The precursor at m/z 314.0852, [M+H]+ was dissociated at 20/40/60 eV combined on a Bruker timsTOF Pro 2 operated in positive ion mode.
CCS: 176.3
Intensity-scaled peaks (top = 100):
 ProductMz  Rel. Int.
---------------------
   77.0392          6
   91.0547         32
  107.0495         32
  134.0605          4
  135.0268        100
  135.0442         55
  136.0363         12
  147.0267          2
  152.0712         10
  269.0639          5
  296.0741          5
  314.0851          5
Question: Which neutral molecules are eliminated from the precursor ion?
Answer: H2O (water) to 296.0741
Question: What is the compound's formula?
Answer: C17H15NO3S
Question: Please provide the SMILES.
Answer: O=C(O)c1ccc(CNC(=O)C2CSc3ccccc32)cc1
Question: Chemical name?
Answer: 4-{[(2,3-dihydro-1-benzothiophen-3-yl)formamido]methyl}benzoic acid
